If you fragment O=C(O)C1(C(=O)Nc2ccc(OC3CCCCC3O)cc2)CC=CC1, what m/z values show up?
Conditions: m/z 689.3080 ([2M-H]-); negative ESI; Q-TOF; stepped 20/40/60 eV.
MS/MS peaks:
mz,intensity,formula
107.0377,16,C6H5NO-
202.0877,16,C12H12NO2-
206.1185,100,C12H16NO2-
300.1605,77,C18H22NO3-
344.1509,80,C19H22NO5-
Ion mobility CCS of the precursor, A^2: 263.0
